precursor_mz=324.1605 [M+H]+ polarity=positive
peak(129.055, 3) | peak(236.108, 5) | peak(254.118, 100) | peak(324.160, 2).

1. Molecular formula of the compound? C20H21NO3
2. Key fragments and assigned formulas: 254.118 C16H16NO2+; 236.108 C16H14NO+
3. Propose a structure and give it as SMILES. CC(C)C(=O)OCC(=O)N1c2ccccc2CCc2ccccc21
4. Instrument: Bruker timsTOF Pro 2
5. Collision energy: 20 eV
6. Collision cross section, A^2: 176.3
